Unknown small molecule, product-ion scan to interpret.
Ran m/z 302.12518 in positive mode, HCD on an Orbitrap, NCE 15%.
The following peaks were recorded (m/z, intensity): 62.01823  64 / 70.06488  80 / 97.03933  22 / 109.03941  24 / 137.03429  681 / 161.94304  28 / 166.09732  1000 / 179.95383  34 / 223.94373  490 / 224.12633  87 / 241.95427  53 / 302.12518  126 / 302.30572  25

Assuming [M+H]+, subtracting the adduct gives 302.12518 - 1.0073 = 301.1179 Da for the neutral.
Candidates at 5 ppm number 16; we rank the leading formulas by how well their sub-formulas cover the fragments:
C14H15N5O3 +1.4 ppm, 74%
C11H16FN5O4 -2.4 ppm, 74%
C9H16ClN9O +4.2 ppm, 74%
C12H20N3O4P -4.1 ppm, 71%
C13H20ClN3O3 -4.7 ppm, 71%
Result: C14H15N5O3 (+1.4 ppm, RDBE 10). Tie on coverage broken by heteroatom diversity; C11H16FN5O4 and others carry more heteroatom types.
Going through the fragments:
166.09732 C8H12N3O+, loss of C6H4N2O2
137.03429 C6H5N2O2+, loss of C8H11N3O
70.06488 C4H8N+, loss of C10H8N4O3; pyrrolinium (proline/pyrrolidine immonium)
Give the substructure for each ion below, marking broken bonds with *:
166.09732 *N1CCC(Oc2cnccn2)C1
137.03429 *C(=O)Cn1ncccc1=O
70.06488 *C1CCN(*)C1
It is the C14H15N5O3 compound drawn as n1cccc(=O)n1CC(=O)N1CCC(Oc2cnccn2)C1.
